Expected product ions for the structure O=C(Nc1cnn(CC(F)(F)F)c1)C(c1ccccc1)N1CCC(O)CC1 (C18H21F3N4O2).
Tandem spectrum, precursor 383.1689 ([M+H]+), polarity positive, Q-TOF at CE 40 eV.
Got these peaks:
m/z 91.055   55 / 102.092   70 C5H12NO+ / 176.044   99 C6H5F3N3+ / 190.124   663 / 204.039   29 C7H5F3N3O+ / 239.080   45 / 254.091   1000 C12H11F3N3+ / 282.086   89 C13H11F3N3O+
